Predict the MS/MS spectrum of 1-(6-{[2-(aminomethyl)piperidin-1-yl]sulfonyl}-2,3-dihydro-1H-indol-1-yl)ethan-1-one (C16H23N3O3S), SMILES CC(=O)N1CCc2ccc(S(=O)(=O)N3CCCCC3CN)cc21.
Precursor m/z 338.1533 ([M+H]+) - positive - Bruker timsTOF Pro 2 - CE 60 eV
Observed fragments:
118.065 / 1000 "C8H8N+"; 117.058 / 154 "C8H7N+"; 160.076 / 134 "C10H10NO+"; 91.055 / 120 "C7H7+"; 84.081 / 50 "C5H10N+"
Collision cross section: 176.2
